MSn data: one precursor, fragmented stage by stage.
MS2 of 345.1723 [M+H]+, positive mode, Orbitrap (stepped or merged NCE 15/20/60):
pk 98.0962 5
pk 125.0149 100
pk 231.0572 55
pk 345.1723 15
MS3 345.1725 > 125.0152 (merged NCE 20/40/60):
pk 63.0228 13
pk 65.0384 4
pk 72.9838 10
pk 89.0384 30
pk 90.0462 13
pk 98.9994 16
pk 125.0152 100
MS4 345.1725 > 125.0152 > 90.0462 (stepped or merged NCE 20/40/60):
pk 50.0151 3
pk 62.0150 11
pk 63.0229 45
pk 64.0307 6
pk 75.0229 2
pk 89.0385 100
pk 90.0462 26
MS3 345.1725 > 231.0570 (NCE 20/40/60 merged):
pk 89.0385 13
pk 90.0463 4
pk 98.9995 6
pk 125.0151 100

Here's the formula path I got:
C20H26ClN2O+ -(C13H20N2O)-> C7H6Cl+ -(Cl)-> C7H6+
C20H26ClN2O+ -(C6H14N2)-> C14H12ClO+
Formula: C20H25ClN2O
Smiles: Clc1ccccc1COc1ccc(CNCC2CCNCC2)cc1
